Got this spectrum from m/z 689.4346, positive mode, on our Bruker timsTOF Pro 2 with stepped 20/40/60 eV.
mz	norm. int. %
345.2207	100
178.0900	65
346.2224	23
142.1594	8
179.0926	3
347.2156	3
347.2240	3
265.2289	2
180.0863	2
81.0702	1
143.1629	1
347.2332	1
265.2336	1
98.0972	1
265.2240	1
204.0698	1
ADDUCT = [2M+H]+
FORMULA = C17H32N2O3S
SMILES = CC1(C)CCCC(CNC(=O)NC2CCCC(S(C)(=O)=O)C2)C1
